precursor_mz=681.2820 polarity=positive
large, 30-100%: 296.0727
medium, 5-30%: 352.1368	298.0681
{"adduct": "[2M+Na]+", "neutral_mass": "329.1461", "formula": "C16H24FNO3S", "precursor_ion": "C32H48F2N2NaO6S2+", "fragments": "296.0727 C12H16FNNaO3S+", "smiles": "CC(C)(C(=O)NCCS(=O)(=O)C(C)(C)C)c1ccc(F)cc1", "instrument": "Bruker timsTOF Pro 2", "collision_energy": "60 eV", "ccs": "256.4"}
